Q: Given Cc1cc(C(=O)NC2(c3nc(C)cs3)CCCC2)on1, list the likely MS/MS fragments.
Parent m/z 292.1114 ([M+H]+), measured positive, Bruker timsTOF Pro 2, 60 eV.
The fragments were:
**+++ (> 30 %)** 100.022 [C4H6NS+] 112.022 [C5H6NS+] 137.030 [C7H7NS+] 164.054 [C9H10NS+] 166.070 [C9H12NS+]
**++ (5–30 %)** 73.011 94.065 [C6H8N+] 132.081 138.038 [C7H8NS+] 150.038 [C8H8NS+] 151.045 [C8H9NS+]
**+ (≤ 5 %)** 70.996 72.004 91.055 117.058 118.066 123.014 [C6H5NS+] 126.038 [C6H8NS+] 131.073 136.022 [C7H6NS+]
